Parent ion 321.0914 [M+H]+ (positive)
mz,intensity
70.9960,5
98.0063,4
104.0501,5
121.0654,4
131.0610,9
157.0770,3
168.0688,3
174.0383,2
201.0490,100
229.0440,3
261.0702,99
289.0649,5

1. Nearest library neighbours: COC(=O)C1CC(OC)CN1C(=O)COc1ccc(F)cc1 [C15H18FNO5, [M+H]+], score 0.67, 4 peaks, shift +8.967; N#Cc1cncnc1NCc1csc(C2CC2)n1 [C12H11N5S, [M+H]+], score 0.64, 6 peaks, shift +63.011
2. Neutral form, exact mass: 320.0831
3. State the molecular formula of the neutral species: C15H16N2O4S
4. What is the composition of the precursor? C15H17N2O4S+
5. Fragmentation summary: 289.0649 C14H13N2O3S+, 261.0702 C13H13N2O2S+, 201.0490 C11H9N2S+, 104.0501 C7H6N+, 98.0063 C4H4NS+
6. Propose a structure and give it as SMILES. COC(=O)Cc1csc(NC(=O)C(OC)c2ccccc2)n1
7. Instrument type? Bruker timsTOF Pro 2
8. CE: stepped 20/40/60 eV
9. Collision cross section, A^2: 176.0
